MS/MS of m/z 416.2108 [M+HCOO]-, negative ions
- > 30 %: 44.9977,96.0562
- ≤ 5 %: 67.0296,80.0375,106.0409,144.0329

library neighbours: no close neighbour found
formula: C17H27F2N5O2
groups: tertiary amine, urea, morpholine, imidazole
smiles: c1cnc(CNC(=O)NCC2(N3CCOCC3)CCCCC2)n1C(F)F
instrument: Orbitrap ID-X
collision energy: NCE 60
